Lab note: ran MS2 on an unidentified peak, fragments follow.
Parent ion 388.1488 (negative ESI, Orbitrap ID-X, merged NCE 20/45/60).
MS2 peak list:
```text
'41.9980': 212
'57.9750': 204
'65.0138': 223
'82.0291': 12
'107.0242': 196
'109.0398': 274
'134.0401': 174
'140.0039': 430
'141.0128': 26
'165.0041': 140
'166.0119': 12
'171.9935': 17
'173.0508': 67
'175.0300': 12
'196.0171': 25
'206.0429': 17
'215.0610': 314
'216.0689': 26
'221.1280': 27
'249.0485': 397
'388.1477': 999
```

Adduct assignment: [M-H]-. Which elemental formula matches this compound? C20H24FN3O2S. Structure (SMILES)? O=C(Cc1cc(=O)nc(SCc2ccc(F)cc2)[nH]1)NCC1CCCCC1.
